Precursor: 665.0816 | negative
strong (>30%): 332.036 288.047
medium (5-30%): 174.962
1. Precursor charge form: [2M-H]-
2. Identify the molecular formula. C13H16ClNO5S
3. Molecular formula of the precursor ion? C26H31Cl2N2O10S2-
4. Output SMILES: COc1c(C(=O)O)cc(Cl)cc1S(=O)(=O)N1CCC(C)C1
5. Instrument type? Bruker timsTOF Pro 2
6. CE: 20 eV
7. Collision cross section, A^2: 231.1
